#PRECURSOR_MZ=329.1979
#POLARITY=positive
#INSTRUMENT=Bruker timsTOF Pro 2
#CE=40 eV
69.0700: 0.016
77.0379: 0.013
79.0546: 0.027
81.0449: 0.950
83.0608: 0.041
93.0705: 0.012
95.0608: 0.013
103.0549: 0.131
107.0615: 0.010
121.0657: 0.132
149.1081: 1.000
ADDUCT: [M+H]+
FORMULA: C18H24N4O2
SMILES: O=C(NCc1ccn(C2CCCC2)n1)NC(CO)c1ccccc1
